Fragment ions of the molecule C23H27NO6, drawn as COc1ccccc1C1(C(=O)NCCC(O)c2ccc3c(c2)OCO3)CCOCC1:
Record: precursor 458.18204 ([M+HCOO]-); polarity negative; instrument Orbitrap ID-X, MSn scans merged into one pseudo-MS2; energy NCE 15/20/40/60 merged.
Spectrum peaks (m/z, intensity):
<peaks>
44.99763 | 0.57 CHO2-
186.09227 | 0.05 C12H12NO-
202.08696 | 1.00 C12H12NO2-
204.10262 | 0.31 C12H14NO2-
412.17574 | 0.32 C23H26NO6-
</peaks>
